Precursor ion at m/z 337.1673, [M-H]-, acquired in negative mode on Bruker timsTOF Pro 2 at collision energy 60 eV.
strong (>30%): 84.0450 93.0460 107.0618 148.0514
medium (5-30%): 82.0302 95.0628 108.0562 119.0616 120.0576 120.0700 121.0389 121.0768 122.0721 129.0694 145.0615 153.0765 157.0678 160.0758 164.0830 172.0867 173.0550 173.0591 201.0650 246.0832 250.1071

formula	C19H22N4O2
smiles	Cc1nccc(CNC(=O)C2CCC(=O)N(C)C2c2ccccc2)n1
